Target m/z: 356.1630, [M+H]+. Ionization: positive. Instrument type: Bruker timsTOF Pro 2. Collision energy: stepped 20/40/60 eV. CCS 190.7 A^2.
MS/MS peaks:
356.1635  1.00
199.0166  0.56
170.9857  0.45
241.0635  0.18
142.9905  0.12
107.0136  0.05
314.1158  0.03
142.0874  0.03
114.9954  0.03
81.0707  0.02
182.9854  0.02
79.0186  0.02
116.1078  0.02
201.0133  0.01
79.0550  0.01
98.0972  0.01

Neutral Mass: 355.1550
Precursor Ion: C18H27ClNO4+
Fragments: 314.1158 C15H21ClNO4+; 241.0635 C12H14ClO3+; 199.0166 C9H8ClO3+; 107.0136 C6H3O2+
Neutral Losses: C3H6 (propene) to 314.1158
Formula: C18H26ClNO4
Rdbe: 6
Groups: amide; alcohol; benzene ring; pyrrolidine; aryl chloride
Smiles: CCCOc1c(Cl)cc(C(=O)N2CC(C)C(CO)C2)cc1OCC
